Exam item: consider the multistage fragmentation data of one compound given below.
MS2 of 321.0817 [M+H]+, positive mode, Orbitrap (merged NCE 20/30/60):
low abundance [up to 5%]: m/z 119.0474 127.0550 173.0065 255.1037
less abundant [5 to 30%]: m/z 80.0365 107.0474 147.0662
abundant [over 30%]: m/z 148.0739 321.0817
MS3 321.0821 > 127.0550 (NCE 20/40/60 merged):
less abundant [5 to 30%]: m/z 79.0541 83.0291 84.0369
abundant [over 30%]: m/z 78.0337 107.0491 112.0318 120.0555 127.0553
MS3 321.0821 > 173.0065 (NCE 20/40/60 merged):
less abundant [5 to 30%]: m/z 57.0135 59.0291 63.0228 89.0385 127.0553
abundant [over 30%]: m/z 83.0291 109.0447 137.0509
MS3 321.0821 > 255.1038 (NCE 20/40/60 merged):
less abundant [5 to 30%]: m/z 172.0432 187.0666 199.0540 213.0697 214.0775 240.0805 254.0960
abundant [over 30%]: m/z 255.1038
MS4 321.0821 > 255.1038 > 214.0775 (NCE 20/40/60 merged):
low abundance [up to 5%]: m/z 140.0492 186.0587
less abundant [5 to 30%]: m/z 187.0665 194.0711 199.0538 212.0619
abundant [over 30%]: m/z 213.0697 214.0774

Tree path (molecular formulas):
C14H14FN4O2S+ -(C7H8N4)-> C7H6FO2S+
Q: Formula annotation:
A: C14H13FN4O2S
Q: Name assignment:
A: 4-FLUORO-3-METHYL-N-{2-METHYL-[1,2,4]TRIAZOLO[1,5-A]PYRIDIN-8-YL}BENZENE-1-SULFONAMIDE
Q: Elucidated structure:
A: Cc1nc2c(NS(=O)(=O)c3ccc(F)c(C)c3)cccn2n1
